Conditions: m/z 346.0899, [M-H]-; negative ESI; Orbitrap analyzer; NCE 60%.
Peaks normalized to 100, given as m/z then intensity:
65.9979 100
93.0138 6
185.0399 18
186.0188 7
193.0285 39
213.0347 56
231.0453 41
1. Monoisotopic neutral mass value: 347.0969
2. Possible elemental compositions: C18H15F2NO4 (+0.8 ppm), C11H15F2N7O2S (-1.2 ppm), C11H21ClF2N3O3P (-1.5 ppm), C19H11F2N5 (-3.1 ppm), C18H19Cl2N3 (+4.5 ppm); 40 CHNOPSFCl formulas within 5 ppm
3. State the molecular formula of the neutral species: C18H15F2NO4
4. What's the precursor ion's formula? C18H14F2NO4-
5. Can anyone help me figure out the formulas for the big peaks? 186.0188 C10H4NO3-; 65.9979 C3NO-
6. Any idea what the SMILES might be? CCOC(=O)C1=C(N)Oc2cc(O)ccc2C1c1ccc(F)cc1F
